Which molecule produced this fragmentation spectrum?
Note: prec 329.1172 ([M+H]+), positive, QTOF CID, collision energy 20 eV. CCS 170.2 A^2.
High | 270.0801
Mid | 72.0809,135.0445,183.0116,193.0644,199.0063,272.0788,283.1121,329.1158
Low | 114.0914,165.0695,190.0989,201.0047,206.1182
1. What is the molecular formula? C14H20N2O5S
2. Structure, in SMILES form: CNC(=O)C(NS(=O)(=O)c1cccc2c1OCCO2)C(C)C
